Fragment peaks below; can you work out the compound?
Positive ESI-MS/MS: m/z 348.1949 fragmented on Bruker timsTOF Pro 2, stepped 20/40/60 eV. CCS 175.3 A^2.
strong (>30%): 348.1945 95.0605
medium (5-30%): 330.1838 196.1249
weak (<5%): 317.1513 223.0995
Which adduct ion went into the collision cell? [M+H]+. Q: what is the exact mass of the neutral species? 347.1870. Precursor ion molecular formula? C16H23FN7O+. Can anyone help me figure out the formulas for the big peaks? 330.1838 C16H21FN7+, 317.1513 C15H18FN6O+, 196.1249 C10H15FN3+, 95.0605 C5H7N2+. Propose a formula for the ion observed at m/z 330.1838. C16H21FN7+. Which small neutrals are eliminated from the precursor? H2O (water) to 330.1838, CH5N (methylamine) to 317.1513. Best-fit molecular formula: C16H22FN7O. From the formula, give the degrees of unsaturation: 9. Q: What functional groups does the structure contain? amide; tertiary amine; aniline nitrogen; pyrrolidine; pyrazole. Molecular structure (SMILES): CN(CC1CC(F)CN1Cc1ccnn1C)C(=O)c1nccnc1N.
